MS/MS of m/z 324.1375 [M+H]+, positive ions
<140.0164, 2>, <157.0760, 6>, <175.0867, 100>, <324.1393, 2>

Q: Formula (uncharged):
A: C15H21N3O3S
Q: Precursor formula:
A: C15H22N3O3S+
Q: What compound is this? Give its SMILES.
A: CS(=O)(=O)C1CCN(C(=O)c2cccnc2N2CCCC2)C1
Q: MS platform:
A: Orbitrap ID-X
Q: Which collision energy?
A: NCE 30
